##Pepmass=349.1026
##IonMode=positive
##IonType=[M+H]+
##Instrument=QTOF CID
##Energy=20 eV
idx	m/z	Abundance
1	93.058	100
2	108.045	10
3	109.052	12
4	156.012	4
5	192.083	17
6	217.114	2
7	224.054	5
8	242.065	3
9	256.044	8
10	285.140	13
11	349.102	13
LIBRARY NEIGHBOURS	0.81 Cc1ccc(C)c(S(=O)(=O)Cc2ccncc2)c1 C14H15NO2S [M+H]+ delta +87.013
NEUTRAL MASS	348.0944
CANDIDATE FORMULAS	C17H17FN2O3S (+2.7 ppm), C11H19F3N2O5S (-3.9 ppm), C10H17F4N4O3P (-6.1 ppm); 108 CHNOPSFCl formulas within 10 ppm
FORMULA	C17H17FN2O3S
FRAGMENTS	256.044 C11H11FNO3S+, 192.083 C11H11FNO+, 93.058 C6H7N+
GROUPS	amide, aniline nitrogen, sulfonamide, benzene ring, aryl fluoride
SMILES	Cc1cc(F)c(S(=O)(=O)Nc2ccccc2)cc1NC(=O)C1CC1
